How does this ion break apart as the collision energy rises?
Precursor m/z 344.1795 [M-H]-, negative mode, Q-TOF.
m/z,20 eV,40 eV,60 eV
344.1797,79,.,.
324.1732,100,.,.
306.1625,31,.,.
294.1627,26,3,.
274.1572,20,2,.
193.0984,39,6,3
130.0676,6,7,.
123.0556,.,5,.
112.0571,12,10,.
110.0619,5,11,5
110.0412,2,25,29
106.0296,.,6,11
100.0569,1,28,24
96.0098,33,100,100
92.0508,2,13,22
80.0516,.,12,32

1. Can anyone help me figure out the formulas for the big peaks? 324.1732 C16H23FN3O3-, 306.1625 C16H21FN3O2-, 294.1627 C15H21FN3O2-, 193.0984 C10H13N2O2-, 112.0571 C6H7FN-, 110.0412 C6H5FN-, 106.0296 C6H4NO-, 100.0569 C5H7FN-
2. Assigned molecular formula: C16H25F2N3O3
3. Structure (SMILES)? CCC(CC)c1cc(CNC(=O)N2CCC(F)(F)C(CO)C2)on1
